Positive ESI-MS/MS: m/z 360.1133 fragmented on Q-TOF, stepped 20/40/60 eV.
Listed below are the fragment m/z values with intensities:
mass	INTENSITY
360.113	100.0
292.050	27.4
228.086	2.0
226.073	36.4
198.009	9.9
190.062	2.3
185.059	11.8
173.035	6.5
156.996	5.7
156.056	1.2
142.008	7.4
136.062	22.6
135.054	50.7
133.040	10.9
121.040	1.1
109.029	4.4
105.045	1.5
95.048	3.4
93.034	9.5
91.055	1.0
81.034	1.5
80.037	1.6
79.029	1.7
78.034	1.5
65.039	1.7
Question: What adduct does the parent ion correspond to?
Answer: [M+H]+
Question: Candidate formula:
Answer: C16H17N5O3S
Question: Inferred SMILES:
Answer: O=S(=O)(Nc1nc2ncccn2n1)c1ccc(OC2CCCC2)cc1
